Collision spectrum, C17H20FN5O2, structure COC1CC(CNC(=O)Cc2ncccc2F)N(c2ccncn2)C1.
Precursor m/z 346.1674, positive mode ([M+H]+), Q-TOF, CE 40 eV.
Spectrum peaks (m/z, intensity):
(82.066; 8),(83.030; 2),(96.056; 5),(97.064; 2),(108.056; 2),(110.041; 50),(120.056; 12),(133.076; 2),(134.072; 3),(137.059; 3),(138.035; 73),(151.074; 3),(152.082; 11),(160.087; 46),(177.114; 7),(179.105; 2),(192.114; 100),(203.093; 5),(209.140; 65),(235.119; 19)
Collision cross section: 180.5
